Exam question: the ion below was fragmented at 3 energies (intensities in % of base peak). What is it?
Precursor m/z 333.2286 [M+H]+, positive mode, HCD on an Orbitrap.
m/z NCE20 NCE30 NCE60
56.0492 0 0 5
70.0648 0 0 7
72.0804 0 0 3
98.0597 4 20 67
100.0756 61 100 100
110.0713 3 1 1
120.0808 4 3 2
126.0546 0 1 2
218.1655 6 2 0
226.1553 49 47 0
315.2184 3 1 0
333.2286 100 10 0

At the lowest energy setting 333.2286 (C18H29N4O2+) is the base peak; at the highest, 100.0756 (C5H10NO+) is.
Formula: C18H28N4O2. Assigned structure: Cc1cccc(CCN2CCN(C(=O)CN3CCOCC3)CC2)n1.
